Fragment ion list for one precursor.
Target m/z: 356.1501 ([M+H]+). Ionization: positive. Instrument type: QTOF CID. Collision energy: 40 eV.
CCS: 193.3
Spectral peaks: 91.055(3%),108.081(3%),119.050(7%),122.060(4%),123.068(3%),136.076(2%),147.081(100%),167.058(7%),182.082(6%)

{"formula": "C20H21NO5", "smiles": "CN(C(=O)Cc1ccc2c(c1)CCCO2)c1ccc(OCC(=O)O)cc1"}
